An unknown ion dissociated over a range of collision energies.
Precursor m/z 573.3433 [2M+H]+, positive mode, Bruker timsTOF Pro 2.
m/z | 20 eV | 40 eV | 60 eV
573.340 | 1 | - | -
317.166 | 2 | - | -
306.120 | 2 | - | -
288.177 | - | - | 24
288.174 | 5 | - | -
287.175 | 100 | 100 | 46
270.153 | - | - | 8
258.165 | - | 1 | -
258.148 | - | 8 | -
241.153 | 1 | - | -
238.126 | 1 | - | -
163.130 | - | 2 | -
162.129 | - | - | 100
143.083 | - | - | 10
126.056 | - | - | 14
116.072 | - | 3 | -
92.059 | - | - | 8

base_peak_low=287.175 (C17H23N2O2+); base_peak_high=162.129 (C11H16N+)
Q: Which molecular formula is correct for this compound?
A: C17H22N2O2
Q: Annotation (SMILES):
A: O=C(C1CCC(=O)NC1)N1CCCC1Cc1ccccc1
